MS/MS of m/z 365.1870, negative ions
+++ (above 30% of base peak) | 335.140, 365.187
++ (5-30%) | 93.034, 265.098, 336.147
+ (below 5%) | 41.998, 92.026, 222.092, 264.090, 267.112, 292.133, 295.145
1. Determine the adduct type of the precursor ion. [M-H]-
2. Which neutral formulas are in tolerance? C22H26N2O3 (-0.2 ppm), C9H25F3N8O4 (-2.2 ppm), C16H27N6O2P (+2.6 ppm), C19H27FN2O4 (-3.3 ppm); 24 CHNOPSFCl formulas within 5 ppm
3. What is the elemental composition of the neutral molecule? C22H26N2O3
4. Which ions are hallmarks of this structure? 41.998 = cyanate
5. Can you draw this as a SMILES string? CCOc1ccc(C(=O)Nc2ccc3c(c2)N(C(=O)C(C)C)CCC3)cc1
6. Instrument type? Orbitrap ID-X
7. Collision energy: NCE 20/45/60 merged
